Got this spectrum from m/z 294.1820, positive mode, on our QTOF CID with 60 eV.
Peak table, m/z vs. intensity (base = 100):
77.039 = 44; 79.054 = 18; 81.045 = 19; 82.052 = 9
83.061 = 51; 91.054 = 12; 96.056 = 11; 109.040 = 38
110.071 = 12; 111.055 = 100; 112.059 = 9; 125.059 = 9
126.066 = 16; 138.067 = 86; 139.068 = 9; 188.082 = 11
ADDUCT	[M+H]+
FORMULA	C15H23N3O3
SMILES	CCOC1CC(O)C12CCN(c1nccn(C)c1=O)CC2
